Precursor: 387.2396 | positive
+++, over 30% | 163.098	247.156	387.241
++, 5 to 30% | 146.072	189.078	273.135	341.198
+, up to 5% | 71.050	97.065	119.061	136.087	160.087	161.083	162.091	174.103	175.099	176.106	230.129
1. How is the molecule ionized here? [M+H]+
2. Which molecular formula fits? C21H30N4O3
3. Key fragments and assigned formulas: 273.135 C14H17N4O2+; 247.156 C13H19N4O+; 163.098 C8H11N4+
4. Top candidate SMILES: CCOC1CC(CC(=O)Nc2ncnc3c2c(C)c(C)n3CC2CCCO2)C1
5. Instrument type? Bruker timsTOF Pro 2
6. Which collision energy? stepped 20/40/60 eV
7. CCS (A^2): 200.1
